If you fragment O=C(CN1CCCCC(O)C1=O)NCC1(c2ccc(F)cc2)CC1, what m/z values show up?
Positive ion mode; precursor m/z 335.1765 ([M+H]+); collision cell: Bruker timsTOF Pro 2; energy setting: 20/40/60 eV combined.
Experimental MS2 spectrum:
170.0818: 1.00
114.0918: 0.65
142.0867: 0.55
85.0649: 0.12
70.0656: 0.07
121.0448: 0.05
109.0449: 0.04
67.0542: 0.02
149.0764: 0.02
96.0813: 0.02
Collision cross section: 177.2
